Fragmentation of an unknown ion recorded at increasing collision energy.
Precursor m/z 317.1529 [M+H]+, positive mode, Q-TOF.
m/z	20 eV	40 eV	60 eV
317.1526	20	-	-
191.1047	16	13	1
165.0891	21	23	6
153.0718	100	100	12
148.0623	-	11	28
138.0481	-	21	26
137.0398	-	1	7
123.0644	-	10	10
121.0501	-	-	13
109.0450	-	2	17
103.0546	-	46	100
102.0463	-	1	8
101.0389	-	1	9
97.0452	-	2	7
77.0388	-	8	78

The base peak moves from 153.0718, C9H10FO+, at the lowest energy to 103.0546, C8H7+, at the highest.
So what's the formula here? C15H17FN6O. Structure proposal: COc1cccc(F)c1C(C)Nc1nc(N)c2cnn(C)c2n1.
